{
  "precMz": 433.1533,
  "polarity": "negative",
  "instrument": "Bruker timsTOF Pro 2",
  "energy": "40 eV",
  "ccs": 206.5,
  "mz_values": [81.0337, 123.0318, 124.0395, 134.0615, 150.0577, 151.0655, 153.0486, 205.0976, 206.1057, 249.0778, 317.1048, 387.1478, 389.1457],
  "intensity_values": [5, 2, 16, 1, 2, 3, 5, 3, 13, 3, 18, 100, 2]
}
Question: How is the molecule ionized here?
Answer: [M+HCOO]-
Question: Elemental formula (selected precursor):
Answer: C22H26ClN2O5-
Question: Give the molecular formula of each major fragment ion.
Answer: 387.1478 C21H24ClN2O3-, 317.1048 C17H18ClN2O2-, 124.0395 C6H6NO2-
Question: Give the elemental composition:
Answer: C21H25ClN2O3
Question: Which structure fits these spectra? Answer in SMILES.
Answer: Cc1occc1C(=O)NC1CCN(C(=O)C(C)(C)c2ccc(Cl)cc2)CC1
